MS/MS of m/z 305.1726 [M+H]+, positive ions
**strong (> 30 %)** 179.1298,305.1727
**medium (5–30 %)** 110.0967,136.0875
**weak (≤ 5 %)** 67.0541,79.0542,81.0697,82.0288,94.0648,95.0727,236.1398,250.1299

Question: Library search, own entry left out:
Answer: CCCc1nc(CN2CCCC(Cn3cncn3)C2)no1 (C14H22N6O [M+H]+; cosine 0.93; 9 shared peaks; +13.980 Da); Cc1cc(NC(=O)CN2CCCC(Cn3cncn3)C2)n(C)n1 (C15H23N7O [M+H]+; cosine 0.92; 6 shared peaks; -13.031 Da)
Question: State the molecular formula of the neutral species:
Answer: C14H20N6O2
Question: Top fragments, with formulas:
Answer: 236.1398 C12H18N3O2+; 179.1298 C9H15N4+; 136.0875 C7H10N3+; 110.0967 C7H12N+
Question: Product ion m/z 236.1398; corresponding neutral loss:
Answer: C2H3N3
Question: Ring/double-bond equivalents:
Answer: 8
Question: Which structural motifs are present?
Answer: amide, tertiary amine, piperidine
Question: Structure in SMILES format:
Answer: Cc1cc(NC(=O)CN2CCCC(Cn3cncn3)C2)on1
Question: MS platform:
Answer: Bruker timsTOF Pro 2
Question: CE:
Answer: stepped 20/40/60 eV
Question: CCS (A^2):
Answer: 172.5
